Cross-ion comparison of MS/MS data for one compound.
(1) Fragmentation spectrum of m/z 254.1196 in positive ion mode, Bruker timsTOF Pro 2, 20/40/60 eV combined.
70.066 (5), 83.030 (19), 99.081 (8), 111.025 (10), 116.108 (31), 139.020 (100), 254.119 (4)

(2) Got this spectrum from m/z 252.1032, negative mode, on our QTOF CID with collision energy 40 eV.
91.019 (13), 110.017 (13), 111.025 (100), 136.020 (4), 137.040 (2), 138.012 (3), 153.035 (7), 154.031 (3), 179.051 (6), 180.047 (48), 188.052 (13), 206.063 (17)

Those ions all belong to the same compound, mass 253.1123 from 254.1196 as [M+H]+; 253.1105 from 252.1032 as [M-H]-.
Q: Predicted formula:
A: C13H16FNO3
Q: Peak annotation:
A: from the [M+H]+ precursor, 139.020 C7H4FO2+; 116.108 C6H14NO+; 111.025 C6H4FO+; 99.081 C6H11O+; 83.030 C5H4F+
Q: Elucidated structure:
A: CCOC1CC(NC(=O)c2ccc(F)cc2O)C1
